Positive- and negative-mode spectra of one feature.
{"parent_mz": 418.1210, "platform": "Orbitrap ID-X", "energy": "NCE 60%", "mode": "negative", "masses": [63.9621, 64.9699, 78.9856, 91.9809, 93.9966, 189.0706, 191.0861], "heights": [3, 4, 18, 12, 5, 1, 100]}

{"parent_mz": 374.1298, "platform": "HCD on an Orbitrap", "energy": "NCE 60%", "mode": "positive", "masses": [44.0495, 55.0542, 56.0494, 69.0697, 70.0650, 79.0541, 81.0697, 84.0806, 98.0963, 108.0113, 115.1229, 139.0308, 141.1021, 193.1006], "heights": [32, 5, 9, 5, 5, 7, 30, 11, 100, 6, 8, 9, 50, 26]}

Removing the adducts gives 373.1228 from 418.1210 as [M+HCOO]-; 373.1225 from 374.1298 as [M+H]+.
What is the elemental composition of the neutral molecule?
C16H24ClN3O3S
What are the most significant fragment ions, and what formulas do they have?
from the [M+H]+ precursor, 193.1006 C7H17N2O2S+; 141.1021 C7H13N2O+; 98.0963 C6H12N+; 81.0697 C6H9+; 44.0495 C2H6N+
Q: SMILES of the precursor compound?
CS(=O)(=O)NCC1CCCCN1C(=O)NCCc1ccc(Cl)cc1
